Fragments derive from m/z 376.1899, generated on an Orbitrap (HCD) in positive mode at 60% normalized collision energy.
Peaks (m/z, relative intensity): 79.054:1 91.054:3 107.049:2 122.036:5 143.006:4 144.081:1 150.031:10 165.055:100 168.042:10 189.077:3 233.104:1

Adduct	[M+H]+
Neutral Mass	375.1834
Precursor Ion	C24H26NO3+
Fragments	165.055 C9H9O3+; 150.031 C8H6O3+; 122.036 C7H6O2+
Diagnostic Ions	91.054 = benzyl/tropylium
Formula	C24H25NO3
Rdbe	13
Groups	amide; methoxy; benzene ring
Name	N-(3,3-diphenylpropyl)-2,6-dimethoxybenzamide
Smiles	c1(C(CCNC(=O)c2c(OC)cccc2OC)c2ccccc2)ccccc1
